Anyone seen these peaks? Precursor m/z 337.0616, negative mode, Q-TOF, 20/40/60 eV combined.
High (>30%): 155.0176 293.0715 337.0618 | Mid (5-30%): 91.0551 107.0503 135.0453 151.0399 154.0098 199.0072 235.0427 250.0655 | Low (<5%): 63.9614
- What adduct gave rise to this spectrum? [M-H]-
- what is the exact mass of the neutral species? 338.0685
- Ion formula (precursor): C13H13N4O5S-
- For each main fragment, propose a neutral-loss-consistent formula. 293.0715 C12H13N4O3S-, 250.0655 C11H12N3O2S-, 199.0072 C8H7O4S-, 155.0176 C7H7O2S-, 135.0453 C8H7O2-, 107.0503 C7H7O-, 91.0551 C7H7-
- The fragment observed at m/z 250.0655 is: C11H12N3O2S-
- Which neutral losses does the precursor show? CO2 (carbon dioxide) to 293.0715
- Which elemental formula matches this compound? C13H14N4O5S
- Anyone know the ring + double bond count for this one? 9
- Functional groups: carboxylic acid; amide; sulfonamide; benzene ring; pyrazole
- Molecular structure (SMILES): Cc1cc(C(=O)O)ccc1S(=O)(=O)Nc1cnn(CC(N)=O)c1
